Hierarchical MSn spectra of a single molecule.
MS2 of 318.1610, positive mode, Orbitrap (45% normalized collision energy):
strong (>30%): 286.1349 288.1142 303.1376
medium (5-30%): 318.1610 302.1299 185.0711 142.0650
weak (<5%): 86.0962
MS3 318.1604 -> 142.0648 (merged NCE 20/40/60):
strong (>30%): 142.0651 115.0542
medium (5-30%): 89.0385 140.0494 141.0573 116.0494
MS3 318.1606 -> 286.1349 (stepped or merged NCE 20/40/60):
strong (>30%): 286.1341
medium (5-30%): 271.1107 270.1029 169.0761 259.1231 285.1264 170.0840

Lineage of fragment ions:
C20H20N3O+ -(CH4O)-> C19H16N3+
Question: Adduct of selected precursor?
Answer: [M+H]+
Question: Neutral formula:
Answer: C20H19N3O
Question: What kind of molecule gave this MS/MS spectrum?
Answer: Substituted pyrroles
Question: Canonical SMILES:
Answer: c1(C)cc(C)c(C=c2[nH]c(=C3C=c4ccccc4=N3)cc2OC)[nH]1
Question: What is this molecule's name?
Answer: Obatoclax
